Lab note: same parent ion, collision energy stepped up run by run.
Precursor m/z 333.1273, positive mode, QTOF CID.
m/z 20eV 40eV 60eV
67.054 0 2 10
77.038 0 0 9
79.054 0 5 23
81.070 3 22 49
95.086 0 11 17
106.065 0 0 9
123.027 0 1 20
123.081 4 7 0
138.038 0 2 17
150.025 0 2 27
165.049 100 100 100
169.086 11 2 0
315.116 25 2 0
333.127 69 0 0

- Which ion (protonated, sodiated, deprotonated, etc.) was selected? [M+H]+
- Main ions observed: 315.116 C17H19N2O2S+, 169.086 C9H13O3+, 165.049 C8H9N2S+, 150.025 C7H6N2S+, 95.086 C7H11+, 81.070 C6H9+, 79.054 C6H7+, 67.054 C5H7+
- What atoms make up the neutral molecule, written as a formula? C17H20N2O3S
- Please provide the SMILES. c1(C)ccc2nc(NC(=O)CC3(CC(=O)O)CCCC3)sc2c1
